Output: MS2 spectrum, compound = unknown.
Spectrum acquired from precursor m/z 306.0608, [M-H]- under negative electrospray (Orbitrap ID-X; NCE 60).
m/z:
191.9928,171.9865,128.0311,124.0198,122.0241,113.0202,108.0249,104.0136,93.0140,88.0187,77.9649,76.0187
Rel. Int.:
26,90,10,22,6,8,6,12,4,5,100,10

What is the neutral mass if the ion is [M-H]-? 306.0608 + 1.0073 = 307.0681 Da.
Exam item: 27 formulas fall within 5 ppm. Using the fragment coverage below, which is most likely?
C15H14FNO3S +0.8 ppm, 88%
C12H15F2NO4S -3.0 ppm, 100%
C9H15FN5O2PS +4.1 ppm, 88%
With C12H15F2NO4S, the peak at m/z 113.0202 becomes C6H3F2-; with C15H14FNO3S it stays unassigned.
Best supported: C12H15F2NO4S, mass error -3.0 ppm, RDBE 5.
Breaking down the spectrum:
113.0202 C6H3F2-, loss of C6H11NO4S
93.0140 C6H2F-, loss of C6H12FNO4S
77.9649 NO2S-, loss of C12H14F2O2
76.0187 C5H2N-, loss of C7H12F2O4S
Likely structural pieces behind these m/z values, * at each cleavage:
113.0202 *c1ccc(F)cc1F
77.9649 *NS(*)(=O)=O
Answer: C12H15F2NO4S, CCC(C)(CNS(=O)(=O)c1ccc(F)cc1F)C(=O)O
